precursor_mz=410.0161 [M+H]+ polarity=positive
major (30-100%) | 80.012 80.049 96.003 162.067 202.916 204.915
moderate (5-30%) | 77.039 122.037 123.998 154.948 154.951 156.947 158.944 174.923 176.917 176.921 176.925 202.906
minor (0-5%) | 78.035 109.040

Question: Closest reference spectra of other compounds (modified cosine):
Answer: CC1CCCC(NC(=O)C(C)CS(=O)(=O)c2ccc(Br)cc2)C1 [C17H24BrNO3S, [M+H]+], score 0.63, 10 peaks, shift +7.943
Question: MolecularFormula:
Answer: C16H16BrN3O3S
Question: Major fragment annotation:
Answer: 202.916 C6H4BrOS+; 162.067 C8H8N3O+; 80.049 C5H6N+
Question: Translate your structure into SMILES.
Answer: CC(C)(c1noc(C2(C#N)CCC2)n1)S(=O)(=O)c1ccc(Br)cc1
Question: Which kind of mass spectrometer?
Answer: Bruker timsTOF Pro 2
Question: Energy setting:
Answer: 60 eV
Question: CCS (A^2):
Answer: 186.4
